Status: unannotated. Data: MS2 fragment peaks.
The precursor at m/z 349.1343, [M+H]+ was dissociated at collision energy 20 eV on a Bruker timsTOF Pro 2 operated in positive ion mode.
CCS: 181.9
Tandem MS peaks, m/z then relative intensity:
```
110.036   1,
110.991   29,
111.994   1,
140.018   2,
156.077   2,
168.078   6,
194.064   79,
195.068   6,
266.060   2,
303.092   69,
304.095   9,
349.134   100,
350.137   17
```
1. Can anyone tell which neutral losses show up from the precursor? C2H6O (ethanol) to 303.092
2. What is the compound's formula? C16H20N4O3S
3. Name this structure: ethyl 3-imino-2-[1-(thiophene-3-carbonyl)piperidin-4-yl]-2,3-dihydro-1H-pyrazole-4-carboxylate
4. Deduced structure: CCOC(=O)c1c[nH]n(C2CCN(C(=O)c3ccsc3)CC2)c1=N
